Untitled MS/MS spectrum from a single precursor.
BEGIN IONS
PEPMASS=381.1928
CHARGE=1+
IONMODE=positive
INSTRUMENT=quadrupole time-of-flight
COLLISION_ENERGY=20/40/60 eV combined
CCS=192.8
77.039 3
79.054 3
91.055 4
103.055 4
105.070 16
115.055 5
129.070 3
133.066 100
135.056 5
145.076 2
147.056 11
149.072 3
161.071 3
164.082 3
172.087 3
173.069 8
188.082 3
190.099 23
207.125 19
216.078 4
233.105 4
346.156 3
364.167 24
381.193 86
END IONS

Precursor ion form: [M+H]+. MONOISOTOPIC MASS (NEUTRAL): 380.1848. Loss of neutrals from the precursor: H3N (ammonia) to 364.167. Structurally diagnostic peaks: 91.055 = benzyl/tropylium. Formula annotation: C21H24N4O3. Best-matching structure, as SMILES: NC(=O)c1cccnc1N1CCN(C(=O)CC2OCCc3ccccc32)CC1.
